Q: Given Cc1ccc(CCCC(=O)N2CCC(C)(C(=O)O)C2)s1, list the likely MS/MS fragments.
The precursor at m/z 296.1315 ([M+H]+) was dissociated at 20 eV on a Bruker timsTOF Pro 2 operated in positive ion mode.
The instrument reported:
- 84.0813 | 4;
- 112.0763 | 7;
- 130.0868 | 53;
- 139.0580 | 3;
- 149.0424 | 3;
- 167.0530 | 100;
- 198.1134 | 8;
- 296.1320 | 44
